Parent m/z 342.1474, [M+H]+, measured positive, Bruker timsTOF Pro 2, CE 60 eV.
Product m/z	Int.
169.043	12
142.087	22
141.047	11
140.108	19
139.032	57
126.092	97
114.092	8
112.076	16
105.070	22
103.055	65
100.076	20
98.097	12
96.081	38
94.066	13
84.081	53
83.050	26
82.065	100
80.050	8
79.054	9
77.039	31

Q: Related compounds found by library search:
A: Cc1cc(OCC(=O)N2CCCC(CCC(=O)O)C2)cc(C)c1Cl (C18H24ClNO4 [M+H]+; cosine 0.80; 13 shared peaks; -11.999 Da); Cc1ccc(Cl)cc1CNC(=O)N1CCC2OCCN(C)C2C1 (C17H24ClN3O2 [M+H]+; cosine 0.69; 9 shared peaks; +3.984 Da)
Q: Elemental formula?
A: C17H24ClNO4
Q: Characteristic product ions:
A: 77.039 = phenyl
Q: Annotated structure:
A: COCC1(CO)CCN(C(=O)COc2cc(C)c(Cl)c(C)c2)C1
